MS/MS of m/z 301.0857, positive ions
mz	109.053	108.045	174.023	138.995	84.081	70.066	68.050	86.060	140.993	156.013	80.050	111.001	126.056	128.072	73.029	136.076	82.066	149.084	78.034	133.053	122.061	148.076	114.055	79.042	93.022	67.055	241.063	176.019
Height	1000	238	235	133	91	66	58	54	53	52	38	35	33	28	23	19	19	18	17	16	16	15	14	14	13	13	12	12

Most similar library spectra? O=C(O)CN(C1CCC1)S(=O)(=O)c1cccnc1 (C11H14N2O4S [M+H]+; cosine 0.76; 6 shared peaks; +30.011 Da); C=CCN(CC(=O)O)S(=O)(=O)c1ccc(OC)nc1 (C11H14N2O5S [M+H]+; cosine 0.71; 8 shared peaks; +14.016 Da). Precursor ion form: [M+H]+. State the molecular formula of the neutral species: C12H16N2O5S. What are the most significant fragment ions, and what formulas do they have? 174.023 C6H8NO3S+, 138.995 C5H3N2OS+, 109.053 C6H7NO+, 108.045 C6H6NO+, 86.060 C4H8NO+, 84.081 C5H10N+, 70.066 C4H8N+, 68.050 C4H6N+. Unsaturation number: 6. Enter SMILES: COc1cncc(S(=O)(=O)N(CCC(=O)O)C2CC2)c1. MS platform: Bruker timsTOF Pro 2. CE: 40 eV. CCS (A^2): 162.0.
